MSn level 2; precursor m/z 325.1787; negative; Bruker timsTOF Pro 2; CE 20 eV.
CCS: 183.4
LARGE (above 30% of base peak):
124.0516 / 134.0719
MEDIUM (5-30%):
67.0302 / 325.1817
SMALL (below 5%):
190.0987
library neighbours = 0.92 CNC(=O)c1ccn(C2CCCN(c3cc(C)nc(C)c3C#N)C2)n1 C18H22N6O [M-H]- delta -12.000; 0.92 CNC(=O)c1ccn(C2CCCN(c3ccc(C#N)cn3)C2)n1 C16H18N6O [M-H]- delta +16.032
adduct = [M-H]-
formula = C17H22N6O
fragments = 190.0987 C10H12N3O-; 134.0719 C7H8N3-; 124.0516 C5H6N3O-; 67.0302 C3H3N2-
smiles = CNC(=O)c1ccn(C2CCCN(c3ccnc(C4CC4)n3)C2)n1
